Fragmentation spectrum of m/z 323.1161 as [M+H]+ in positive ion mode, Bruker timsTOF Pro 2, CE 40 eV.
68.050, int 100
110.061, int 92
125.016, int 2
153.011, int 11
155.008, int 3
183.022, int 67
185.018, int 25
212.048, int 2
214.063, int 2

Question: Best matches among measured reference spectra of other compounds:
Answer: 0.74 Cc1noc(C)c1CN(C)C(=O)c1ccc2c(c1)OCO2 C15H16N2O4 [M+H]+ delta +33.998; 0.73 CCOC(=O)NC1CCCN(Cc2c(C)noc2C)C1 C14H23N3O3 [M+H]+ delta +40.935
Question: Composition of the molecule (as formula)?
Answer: C16H19ClN2O3
Question: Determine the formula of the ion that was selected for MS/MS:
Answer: C16H20ClN2O3+
Question: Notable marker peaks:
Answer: 125.016 = chlorobenzyl
Question: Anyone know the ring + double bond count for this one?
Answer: 8
Question: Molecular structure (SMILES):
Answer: c1(C)noc(C)c1CN(C)Cc1cc(C(=O)OC)ccc1Cl
